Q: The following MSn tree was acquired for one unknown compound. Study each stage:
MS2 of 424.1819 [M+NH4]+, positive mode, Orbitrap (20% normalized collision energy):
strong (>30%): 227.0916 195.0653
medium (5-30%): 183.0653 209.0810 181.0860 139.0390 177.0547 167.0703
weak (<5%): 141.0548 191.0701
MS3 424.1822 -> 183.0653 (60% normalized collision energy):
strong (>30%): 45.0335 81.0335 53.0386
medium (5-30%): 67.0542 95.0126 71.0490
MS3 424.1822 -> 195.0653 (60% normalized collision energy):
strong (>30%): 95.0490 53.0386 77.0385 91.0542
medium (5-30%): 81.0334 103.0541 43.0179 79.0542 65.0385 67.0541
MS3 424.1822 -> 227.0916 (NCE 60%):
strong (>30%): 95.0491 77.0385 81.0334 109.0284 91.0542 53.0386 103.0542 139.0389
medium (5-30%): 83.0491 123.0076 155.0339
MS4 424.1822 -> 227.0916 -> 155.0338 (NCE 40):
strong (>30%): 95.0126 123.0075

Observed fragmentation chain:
C17H30NO11+ -(C8H19NO7)-> C9H11O4+
C17H30NO11+ -(C7H19NO7)-> C10H11O4+
C17H30NO11+ -(C6H15NO6)-> C11H15O5+ -(C4H8O)-> C7H7O4+
- Which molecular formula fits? C17H26O11
- SMILES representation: C(=O)(OC)C1=COC(OC2OC(CO)C(O)C(O)C2O)C2C(C)OC(O)CC12
- Substance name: Morroniside
